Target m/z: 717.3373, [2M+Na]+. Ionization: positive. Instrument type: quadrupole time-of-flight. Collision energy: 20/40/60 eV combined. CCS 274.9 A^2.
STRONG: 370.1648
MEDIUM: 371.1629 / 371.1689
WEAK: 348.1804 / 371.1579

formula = C20H21N5O
